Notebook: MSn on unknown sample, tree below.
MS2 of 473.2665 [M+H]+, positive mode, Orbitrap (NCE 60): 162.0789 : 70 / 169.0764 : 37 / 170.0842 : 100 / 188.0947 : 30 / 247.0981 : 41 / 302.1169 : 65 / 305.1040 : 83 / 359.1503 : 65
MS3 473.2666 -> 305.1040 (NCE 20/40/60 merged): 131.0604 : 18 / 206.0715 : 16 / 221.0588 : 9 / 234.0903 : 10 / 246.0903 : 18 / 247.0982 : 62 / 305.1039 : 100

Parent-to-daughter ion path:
C27H33N6O2+ -(C10H20N2)-> C17H13N4O2+
1. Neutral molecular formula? C27H32N6O2
2. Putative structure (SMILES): COc1cc(C(=O)N2CC(N)CCC2C)cc2nc(-c3cc4cccnc4n3CC3CC3)n(C)c12
